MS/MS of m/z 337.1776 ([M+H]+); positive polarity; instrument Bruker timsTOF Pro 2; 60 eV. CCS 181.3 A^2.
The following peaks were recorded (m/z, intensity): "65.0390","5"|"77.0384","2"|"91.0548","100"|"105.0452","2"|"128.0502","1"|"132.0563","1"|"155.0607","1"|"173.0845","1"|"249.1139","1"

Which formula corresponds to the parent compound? C18H20N6O
Can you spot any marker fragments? 91.0548 = benzyl/tropylium
Top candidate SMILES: OC1CCC2CCN(c3ncnc4c3nnn4Cc3ccccc3)C12
